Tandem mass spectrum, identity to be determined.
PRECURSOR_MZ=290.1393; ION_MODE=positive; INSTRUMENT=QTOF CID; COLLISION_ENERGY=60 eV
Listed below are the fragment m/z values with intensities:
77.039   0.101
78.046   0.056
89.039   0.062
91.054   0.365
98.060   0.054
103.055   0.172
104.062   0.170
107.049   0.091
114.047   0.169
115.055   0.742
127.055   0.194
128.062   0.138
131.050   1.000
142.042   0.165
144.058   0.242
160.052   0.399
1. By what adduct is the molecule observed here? [M+H]+
2. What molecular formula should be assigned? C16H19NO4
3. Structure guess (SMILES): C1C(C(=O)O)CCN1C(=O)C1CC1c1cccc(OC)c1
